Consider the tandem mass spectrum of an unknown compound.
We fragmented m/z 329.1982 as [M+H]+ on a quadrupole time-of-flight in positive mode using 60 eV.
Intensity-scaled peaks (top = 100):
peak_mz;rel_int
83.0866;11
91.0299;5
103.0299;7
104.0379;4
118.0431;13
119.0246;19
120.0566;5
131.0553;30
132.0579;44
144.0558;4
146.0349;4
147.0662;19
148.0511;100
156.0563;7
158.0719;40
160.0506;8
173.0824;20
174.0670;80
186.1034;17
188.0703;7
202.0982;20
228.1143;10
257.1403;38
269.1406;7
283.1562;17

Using [M+H]+, the arithmetic 329.1982 - 1.0073 gives 328.1909 Da for M.
28 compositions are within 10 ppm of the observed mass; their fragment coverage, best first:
C18H24N4O2 +3.0 ppm, 94%
C16H29N2O3P -2.0 ppm, 78%
C13H25ClN8 +5.6 ppm, 63%
C11H21FN10O +7.7 ppm, 63%
C17H29ClN2O2 -2.5 ppm, 49%
Going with C18H24N4O2 here - most fragments fit it, +3.0 ppm off, RDBE 9.
Product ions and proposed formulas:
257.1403 C14H17N4O+, loss of C4H8O
202.0982 C11H12N3O+, loss of C7H13NO
174.0670 C9H8N3O+, loss of C9H17NO
173.0824 C9H9N4+, loss of C9H16O2
158.0719 C9H8N3+, loss of C9H17NO2
148.0511 C7H6N3O+, loss of C11H19NO
132.0579 C7H6N3+, loss of C11H19NO2
The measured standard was 1-{5-[5-(cyclopentylmethyl)-1,2,4-oxadiazol-3-yl]pyridin-2-yl}piperidin-4-ol (C18H24N4O2), SMILES OC1CCN(c2ccc(-c3noc(CC4CCCC4)n3)cn2)CC1.
